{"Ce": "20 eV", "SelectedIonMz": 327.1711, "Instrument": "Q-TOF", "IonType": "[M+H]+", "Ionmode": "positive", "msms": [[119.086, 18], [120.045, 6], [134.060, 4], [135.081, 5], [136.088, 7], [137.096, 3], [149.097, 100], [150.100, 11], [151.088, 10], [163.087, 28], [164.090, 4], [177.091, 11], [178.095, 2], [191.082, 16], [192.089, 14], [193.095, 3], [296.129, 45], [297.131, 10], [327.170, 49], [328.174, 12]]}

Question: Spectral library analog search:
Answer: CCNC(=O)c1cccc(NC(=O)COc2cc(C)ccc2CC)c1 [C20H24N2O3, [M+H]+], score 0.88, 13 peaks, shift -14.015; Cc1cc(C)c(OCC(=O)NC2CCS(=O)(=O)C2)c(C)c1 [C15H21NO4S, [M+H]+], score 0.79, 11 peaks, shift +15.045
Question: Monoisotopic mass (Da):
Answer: 326.1630
Question: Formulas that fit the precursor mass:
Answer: C13H28Cl2N4O (-0.6 ppm), C19H22N2O3 (+2.4 ppm), C14H28F2N2S2 (-7.3 ppm), C17H21F3N2O (+9.9 ppm); 40 CHNOPSFCl formulas within 10 ppm
Question: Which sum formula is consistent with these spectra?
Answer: C19H22N2O3
Question: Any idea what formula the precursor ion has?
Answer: C19H23N2O3+
Question: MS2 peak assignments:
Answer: 296.129 C18H18NO3+; 163.087 C9H11N2O+; 149.097 C10H13O+
Question: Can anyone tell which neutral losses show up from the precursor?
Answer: CH5N (methylamine) to 296.129
Question: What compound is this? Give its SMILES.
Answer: CNC(=O)c1cccc(NC(=O)COc2c(C)ccc(C)c2C)c1
